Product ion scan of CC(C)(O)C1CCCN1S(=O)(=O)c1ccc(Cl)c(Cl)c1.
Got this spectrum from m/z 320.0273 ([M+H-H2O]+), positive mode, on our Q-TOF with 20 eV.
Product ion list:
TALL (over 30%): 320.0282 [C13H16Cl2NO2S+] / 110.0969 [C7H12N+] / 208.9232 [C6H3Cl2O2S+] | MEDIUM (5 to 30%): 144.9609 [C6H3Cl2+] / 172.9673 | SHORT (up to 5%): 210.9384 [C6H5Cl2O2S+]
Collision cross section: 166.2
